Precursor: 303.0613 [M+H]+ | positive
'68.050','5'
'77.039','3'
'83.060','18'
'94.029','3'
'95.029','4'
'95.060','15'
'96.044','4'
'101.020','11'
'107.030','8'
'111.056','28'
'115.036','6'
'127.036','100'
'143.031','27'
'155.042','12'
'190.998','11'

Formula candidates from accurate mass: C12H12F2N2O3S (+1.2 ppm), C17H15ClOS (+2.7 ppm), C10H14F3O5P (+3.1 ppm), C12H15FN2O2S2 (-6.2 ppm), C8H15ClN2O8 (+7.7 ppm); 67 CHNOPSFCl formulas within 10 ppm
Determine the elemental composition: C12H12F2N2O3S
Which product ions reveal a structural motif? 77.039 = phenyl
Does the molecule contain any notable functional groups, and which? sulfonamide; benzene ring; aryl fluoride
Compound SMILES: Fc1c(C)ccc(S(=O)(=O)NCCc2cnoc2)c1F
Instrument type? Bruker timsTOF Pro 2
CE: 40 eV
CCS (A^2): 165.1
